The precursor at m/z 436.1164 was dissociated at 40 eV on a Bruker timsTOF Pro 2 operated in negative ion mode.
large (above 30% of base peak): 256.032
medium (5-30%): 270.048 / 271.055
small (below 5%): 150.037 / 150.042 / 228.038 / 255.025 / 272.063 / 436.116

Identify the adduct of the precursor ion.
[M-H]-
Composition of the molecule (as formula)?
C23H23N3O2S2
Candidate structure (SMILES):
COc1ccc(-c2cc3nc(CN(C)Cc4ccc(SC)cc4)[nH]c(=O)c3s2)cc1
